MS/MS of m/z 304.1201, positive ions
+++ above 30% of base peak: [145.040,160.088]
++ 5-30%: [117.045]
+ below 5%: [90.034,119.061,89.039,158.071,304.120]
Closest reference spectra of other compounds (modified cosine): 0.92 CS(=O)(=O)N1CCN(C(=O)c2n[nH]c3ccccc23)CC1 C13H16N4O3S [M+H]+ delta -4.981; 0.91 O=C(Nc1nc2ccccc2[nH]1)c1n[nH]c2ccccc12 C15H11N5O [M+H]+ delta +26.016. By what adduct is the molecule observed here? [M+H]+. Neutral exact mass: 303.1120. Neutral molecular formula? C17H13N5O. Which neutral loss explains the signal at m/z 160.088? C8H4N2O. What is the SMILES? O=C(c1n[nH]c2ccccc12)N1CCn2c1nc1ccccc12. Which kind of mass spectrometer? Bruker timsTOF Pro 2. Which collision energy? 40 eV. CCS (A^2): 166.9.
